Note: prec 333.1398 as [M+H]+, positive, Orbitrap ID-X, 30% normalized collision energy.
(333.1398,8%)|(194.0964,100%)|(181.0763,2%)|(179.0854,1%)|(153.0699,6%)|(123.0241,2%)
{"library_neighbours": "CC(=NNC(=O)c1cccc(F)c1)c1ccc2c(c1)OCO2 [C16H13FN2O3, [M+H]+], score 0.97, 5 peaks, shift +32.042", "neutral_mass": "332.1325", "candidate_formulas": "C21H17FN2O (+0.1 ppm), C13H19ClF2N6 (-0.8 ppm), C11H15F3N8O (+1.3 ppm), C10H22F2N4O4S (-1.4 ppm), C11H23F2N2O5P (+3.8 ppm); 33 CHNOPSFCl formulas within 5 ppm", "formula": "C21H17FN2O", "fragments": "194.0964 C14H12N+, 153.0699 C12H9+", "smiles": "CC(=NNC(=O)c1cccc(F)c1)c1ccc(-c2ccccc2)cc1"}
